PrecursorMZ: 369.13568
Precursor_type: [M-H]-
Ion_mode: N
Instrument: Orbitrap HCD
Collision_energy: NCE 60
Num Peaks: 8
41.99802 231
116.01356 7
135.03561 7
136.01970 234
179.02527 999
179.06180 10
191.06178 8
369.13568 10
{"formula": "C19H19FN4O3", "smiles": "Cn1cccc1C(=O)N1CCC(n2c(=O)[nH]c3ccc(F)cc3c2=O)CC1"}
